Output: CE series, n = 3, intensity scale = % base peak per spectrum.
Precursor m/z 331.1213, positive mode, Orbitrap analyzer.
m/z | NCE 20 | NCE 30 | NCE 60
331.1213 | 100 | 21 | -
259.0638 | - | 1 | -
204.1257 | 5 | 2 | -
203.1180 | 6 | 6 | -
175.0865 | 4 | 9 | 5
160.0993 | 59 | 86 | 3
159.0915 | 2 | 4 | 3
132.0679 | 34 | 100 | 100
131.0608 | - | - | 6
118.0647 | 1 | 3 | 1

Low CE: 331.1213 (C18H20ClN2O2+) most intense. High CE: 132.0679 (C8H8N2+) most intense.
- Adduct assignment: [M+H]+
- Fragment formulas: 160.0993 C10H12N2+; 132.0679 C8H8N2+
- Deduce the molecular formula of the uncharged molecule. C18H19ClN2O2
- Deduced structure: CCOCCn1c(COc2ccc(Cl)cc2)nc2ccccc21
